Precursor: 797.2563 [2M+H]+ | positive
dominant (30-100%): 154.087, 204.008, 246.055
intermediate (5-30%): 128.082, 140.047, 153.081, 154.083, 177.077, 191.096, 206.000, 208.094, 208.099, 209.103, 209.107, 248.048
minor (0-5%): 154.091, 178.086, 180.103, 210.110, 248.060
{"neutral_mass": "398.1260", "formula": "C16H22N4O6S", "precursor_ion": "C32H45N8O12S2+", "rdbe": "8", "smiles": "CCCn1c(O)nnc1S(=O)(=O)C(C)C(=O)Nc1ccc(OC)c(OC)c1", "instrument": "Bruker timsTOF Pro 2", "collision_energy": "60 eV", "ccs": "265.4"}
